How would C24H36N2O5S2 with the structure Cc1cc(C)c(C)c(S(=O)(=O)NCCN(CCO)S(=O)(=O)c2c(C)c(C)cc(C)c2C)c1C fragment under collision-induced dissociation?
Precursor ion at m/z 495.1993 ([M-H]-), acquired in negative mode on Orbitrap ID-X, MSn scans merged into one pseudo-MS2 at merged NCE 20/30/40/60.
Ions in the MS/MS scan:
s 30-100%: 256.1000	212.0741	78.9730	63.9621
m 5-30%: 197.0633	133.1018	64.9699	61.9703
w 0-5%: 148.1127	91.9809	77.9652
